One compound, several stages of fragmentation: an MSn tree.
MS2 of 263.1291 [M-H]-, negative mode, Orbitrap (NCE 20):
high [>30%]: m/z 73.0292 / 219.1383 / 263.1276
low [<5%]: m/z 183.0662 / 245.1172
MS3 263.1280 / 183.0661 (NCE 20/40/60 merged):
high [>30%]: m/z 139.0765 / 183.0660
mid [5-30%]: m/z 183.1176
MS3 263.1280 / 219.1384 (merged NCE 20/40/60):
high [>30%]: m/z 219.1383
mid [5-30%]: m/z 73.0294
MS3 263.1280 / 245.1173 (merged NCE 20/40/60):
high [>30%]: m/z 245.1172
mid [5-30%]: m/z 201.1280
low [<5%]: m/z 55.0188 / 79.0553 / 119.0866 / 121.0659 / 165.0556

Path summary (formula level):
C15H19O4-, minus CO2 gives C14H19O2-
C15H19O4-, minus H2O gives C15H17O3-
Q: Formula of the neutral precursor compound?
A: C15H20O4
Q: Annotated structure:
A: CC1=CC2OC(=O)C(C)C2CCC(C(=O)O)=CCC1
